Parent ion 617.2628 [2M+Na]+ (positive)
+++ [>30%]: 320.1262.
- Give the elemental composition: C18H19NO3
- Annotate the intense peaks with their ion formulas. 320.1262 C18H19NNaO3+
- MS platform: Bruker timsTOF Pro 2
- Which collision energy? stepped 20/40/60 eV
- Collision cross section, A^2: 236.7
